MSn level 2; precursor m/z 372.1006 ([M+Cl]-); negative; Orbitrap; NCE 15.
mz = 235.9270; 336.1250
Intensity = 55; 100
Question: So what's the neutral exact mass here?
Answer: 337.1314
Question: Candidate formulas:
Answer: C20H19NO4 (-0.6 ppm), C13H16FN7O3 (+4.0 ppm), C9H21F2N3O8 (+4.5 ppm); 31 CHNOPSFCl formulas within 5 ppm
Question: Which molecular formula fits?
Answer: C20H19NO4
Question: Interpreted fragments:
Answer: 336.1250 C20H18NO4-
Question: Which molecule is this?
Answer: 3,4,5-trimethoxy-N-(2-naphthyl)benzamide
Question: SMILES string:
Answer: COc1cc(C(=O)Nc2ccc3ccccc3c2)cc(OC)c1OC
